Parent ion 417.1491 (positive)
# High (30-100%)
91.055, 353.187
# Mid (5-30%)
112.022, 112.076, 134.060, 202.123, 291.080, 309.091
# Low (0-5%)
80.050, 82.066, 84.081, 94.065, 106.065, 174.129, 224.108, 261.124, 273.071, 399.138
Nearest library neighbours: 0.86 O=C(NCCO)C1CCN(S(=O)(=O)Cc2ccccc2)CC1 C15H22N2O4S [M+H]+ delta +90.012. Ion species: [M+H]+. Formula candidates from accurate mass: C21H24N2O5S (+3.0 ppm), C19H26F2N2O2S2 (+3.5 ppm), C11H25F4N4O6P (-7.1 ppm), C17H26ClN4O4P (+9.1 ppm); 191 CHNOPSFCl formulas within 10 ppm. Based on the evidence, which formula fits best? C21H24N2O5S. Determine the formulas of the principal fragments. 112.076 C6H10NO+; 112.022 C5H6NS+; 91.055 C7H7+. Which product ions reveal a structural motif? 91.055 = benzyl/tropylium, 84.081 = tetrahydropyridinium (piperidine type). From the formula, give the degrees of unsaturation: 11. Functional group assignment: carboxylic acid, amide, sulfonamide, benzene ring, piperidine. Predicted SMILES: Cc1cc(NC(=O)C2CCN(S(=O)(=O)Cc3ccccc3)CC2)ccc1C(=O)O. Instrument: Bruker timsTOF Pro 2. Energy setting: 20/40/60 eV combined. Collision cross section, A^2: 196.9.
